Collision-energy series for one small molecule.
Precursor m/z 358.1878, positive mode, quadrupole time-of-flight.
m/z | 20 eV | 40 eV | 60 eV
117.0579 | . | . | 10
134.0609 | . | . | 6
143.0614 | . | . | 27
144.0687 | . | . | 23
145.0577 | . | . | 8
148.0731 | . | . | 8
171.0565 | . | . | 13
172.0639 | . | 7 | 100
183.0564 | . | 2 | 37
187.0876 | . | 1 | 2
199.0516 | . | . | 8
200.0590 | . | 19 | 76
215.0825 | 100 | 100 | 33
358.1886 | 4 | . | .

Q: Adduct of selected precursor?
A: [M+H]+
Q: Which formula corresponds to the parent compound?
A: C18H23N5O3
Q: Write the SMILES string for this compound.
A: COc1ccccc1-n1ncc(C(=O)N2CCN(CC(N)=O)CC2)c1C
